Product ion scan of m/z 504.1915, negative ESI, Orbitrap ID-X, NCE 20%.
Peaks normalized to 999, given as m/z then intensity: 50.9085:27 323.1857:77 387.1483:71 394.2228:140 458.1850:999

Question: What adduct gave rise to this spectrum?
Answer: [M+HCOO]-
Question: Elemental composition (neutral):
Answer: C22H29N5O4S
Question: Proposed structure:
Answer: CCNC(=O)Nc1ccc(-c2nc(N3CCOCC3C)c3c(n2)C(C)(C)S(=O)(=O)C3)cc1
